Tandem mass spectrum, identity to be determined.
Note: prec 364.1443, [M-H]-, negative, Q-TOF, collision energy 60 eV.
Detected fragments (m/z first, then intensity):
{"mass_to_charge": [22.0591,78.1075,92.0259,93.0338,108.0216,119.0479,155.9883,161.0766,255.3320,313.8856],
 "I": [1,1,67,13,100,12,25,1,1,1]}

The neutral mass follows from [M-H]- as 364.1443 + 1.0073 = 365.1516 Da.
Mass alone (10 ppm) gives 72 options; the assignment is C16H23N5O3S, error -1.6 ppm, RDBE 8.
Top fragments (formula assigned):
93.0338 C6H5O-, loss of C10H17N5O2S
92.0259 C4H2N3-, loss of C12H20N2O3S
Explained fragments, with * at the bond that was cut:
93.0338 *Oc1ccc(*)cc1
Final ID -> O=S(=O)(NC1CCCC1CN)c1ccc(OCc2ncnn2C)cc1 | C16H23N5O3S
